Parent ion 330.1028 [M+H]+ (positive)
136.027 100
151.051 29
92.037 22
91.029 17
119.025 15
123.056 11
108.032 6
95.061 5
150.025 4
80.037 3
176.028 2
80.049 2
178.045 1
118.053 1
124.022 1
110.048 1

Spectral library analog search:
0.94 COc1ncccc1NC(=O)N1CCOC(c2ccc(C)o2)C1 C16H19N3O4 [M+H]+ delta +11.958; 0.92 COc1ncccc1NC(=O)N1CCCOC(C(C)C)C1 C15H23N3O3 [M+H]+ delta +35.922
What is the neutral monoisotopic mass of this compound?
329.0946
What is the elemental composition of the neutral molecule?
C15H15N5O2S
Which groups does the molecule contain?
methoxy, secondary amine, nitrile, urea, pyridine, thiophene
Report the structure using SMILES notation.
COc1ncccc1NC(=O)Nc1sc2c(c1C#N)CCNC2
MS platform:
Bruker timsTOF Pro 2
Collision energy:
60 eV
CCS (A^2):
186.2
